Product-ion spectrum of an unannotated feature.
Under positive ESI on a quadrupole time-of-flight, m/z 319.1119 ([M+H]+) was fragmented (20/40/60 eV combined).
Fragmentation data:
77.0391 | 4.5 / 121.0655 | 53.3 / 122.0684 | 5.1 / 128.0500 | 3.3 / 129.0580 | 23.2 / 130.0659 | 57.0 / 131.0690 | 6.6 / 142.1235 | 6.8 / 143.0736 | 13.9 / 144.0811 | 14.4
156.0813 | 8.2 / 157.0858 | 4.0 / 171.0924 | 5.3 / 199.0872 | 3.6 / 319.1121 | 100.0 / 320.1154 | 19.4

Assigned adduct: [M+H]+. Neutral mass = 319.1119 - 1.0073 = 318.1046 Da.
Mass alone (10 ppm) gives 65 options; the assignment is C16H18N2O3S, error +2.5 ppm, RDBE 9.
Formulas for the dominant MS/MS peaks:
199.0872 C12H11N2O+, loss of C4H8O2S
171.0924 C11H11N2+, loss of C5H8O3S
130.0659 C9H8N+, loss of C7H11NO3S
129.0580 C9H7N+, loss of C7H12NO3S
128.0500 C9H6N+, loss of C7H13NO3S
77.0391 C6H5+, loss of C10H14N2O3S; phenyl
Suggested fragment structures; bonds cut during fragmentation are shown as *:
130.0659 *c1ccnc2ccccc12
129.0580 *c1ccnc2ccccc12
128.0500 *c1ccnc2ccccc12
Assigned: 2,3-dimethyl-4-(quinoline-4-carbonyl)-1lambda6-thiomorpholine-1,1-dione / C16H18N2O3S / CC1C(C)S(=O)(=O)CCN1C(=O)c1ccnc2ccccc12
